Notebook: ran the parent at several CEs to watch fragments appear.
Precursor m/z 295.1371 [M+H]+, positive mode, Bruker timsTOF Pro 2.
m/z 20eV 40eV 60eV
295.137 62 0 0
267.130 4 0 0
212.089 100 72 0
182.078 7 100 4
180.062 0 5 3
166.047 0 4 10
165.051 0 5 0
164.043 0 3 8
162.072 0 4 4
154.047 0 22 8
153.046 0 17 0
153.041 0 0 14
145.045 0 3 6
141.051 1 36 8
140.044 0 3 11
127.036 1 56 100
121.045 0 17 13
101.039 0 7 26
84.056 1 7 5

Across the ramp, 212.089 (C11H12F2NO+) is the base peak at the low end and 127.036 (C7H5F2+) at the high end.
{"fragments": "212.089 C11H12F2NO+, 182.078 C10H10F2N+, 154.047 C8H6F2N+, 141.051 C8H7F2+, 140.044 C8H6F2+, 127.036 C7H5F2+, 121.045 C8H6F+, 101.039 C8H5+", "formula": "C14H16F2N4O", "smiles": "Cn1nncc1CN1CCOC(c2ccc(F)cc2F)C1"}
